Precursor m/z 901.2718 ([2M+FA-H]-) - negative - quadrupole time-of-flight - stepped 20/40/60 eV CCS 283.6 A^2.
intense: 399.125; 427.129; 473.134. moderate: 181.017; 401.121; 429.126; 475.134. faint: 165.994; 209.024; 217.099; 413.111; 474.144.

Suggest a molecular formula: C20H21ClN6O3
Annotated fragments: 427.129 C20H20ClN6O3-, 217.099 C12H13N2O2-
Which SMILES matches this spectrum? COc1cc(-n2cnnn2)c(Cl)cc1C(=O)NCc1ccc(NC(=O)C(C)C)cc1
